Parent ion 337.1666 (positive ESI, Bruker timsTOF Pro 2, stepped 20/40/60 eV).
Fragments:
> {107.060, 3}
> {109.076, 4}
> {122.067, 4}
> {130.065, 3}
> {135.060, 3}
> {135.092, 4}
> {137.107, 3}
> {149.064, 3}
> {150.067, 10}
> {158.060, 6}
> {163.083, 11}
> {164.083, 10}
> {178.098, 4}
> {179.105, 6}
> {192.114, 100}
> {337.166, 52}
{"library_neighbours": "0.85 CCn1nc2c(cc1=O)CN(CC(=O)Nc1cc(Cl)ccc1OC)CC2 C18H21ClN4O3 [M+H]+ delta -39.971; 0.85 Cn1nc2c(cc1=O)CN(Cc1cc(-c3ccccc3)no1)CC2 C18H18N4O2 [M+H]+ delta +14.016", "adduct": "[M+H]+", "candidate_formulas": "C19H20N4O2 (+2.1 ppm), C11H24N6O4S (+4.0 ppm), C9H24N10S2 (-10.0 ppm); 44 CHNOPSFCl formulas within 10 ppm", "formula": "C19H20N4O2", "smiles": "CCn1nc2c(cc1=O)CN(Cc1cc(-c3ccccc3)no1)CC2", "name": "2-ethyl-6-[(3-phenyl-1,2-oxazol-5-yl)methyl]-2H,3H,5H,6H,7H,8H-pyrido[4,3-c]pyridazin-3-one"}
